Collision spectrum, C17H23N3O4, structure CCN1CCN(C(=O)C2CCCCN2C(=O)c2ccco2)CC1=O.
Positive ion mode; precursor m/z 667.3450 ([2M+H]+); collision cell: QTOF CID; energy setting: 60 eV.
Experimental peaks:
178.087 / 100 C10H12NO2+
206.082 / 20 C11H12NO3+
95.014 / 8 C5H3O2+
